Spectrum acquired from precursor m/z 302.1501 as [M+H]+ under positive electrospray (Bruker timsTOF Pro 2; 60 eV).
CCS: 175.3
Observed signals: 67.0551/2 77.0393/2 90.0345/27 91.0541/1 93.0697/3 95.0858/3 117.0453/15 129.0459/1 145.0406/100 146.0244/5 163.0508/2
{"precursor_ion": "C16H20N3O3+", "diagnostic_ions": "77.0393 = phenyl", "formula": "C16H19N3O3", "rdbe": "9", "smiles": "O=C(NCC1(O)CCCCC1)c1nc2ccccc2c(=O)[nH]1"}
